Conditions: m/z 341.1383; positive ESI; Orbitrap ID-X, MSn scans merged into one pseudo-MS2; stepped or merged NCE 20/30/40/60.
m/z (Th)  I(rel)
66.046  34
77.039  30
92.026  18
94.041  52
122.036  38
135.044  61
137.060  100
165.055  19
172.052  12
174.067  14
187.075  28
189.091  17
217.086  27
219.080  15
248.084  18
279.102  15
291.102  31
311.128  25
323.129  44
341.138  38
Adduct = [M+H-H2O]+
Neutral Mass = 358.1416
Formula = C20H22O6
Fragments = 323.129 C20H19O4+; 137.060 C8H9O2+; 135.044 C8H7O2+; 122.036 C7H6O2+; 94.041 C6H6O+
Rdbe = 10
Class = Fatty acid esters
Np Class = Terpenoids; Sesquiterpenoids; Guaiane sesquiterpenoids
Smiles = C=C1C(=O)OC2C3C(C)=CC(=O)C3=C(C)C(OC(=O)C(C)=CC)C(O)C12
Name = Deoxypumilin
Reported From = Blainvillea acmella
